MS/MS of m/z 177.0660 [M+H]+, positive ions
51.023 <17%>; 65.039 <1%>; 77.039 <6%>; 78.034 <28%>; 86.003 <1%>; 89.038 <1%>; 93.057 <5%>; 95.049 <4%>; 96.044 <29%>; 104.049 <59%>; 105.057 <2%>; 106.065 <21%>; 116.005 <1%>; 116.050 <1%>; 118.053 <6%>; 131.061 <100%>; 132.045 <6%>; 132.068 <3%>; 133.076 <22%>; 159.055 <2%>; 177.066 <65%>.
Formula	C9H8N2O2
Fragments	133.076 C8H9N2+, 131.061 C8H7N2+, 118.053 C7H6N2+
Neutral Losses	CO2 (carbon dioxide) to 133.076; CH2O2 (formic acid (or H2O + CO)) to 131.061
Smiles	O=C(O)Cc1cnn2ccccc12
Instrument	Orbitrap ID-X, MSn scans merged into one pseudo-MS2
Collision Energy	stepped or merged NCE 20/30/40/45/60
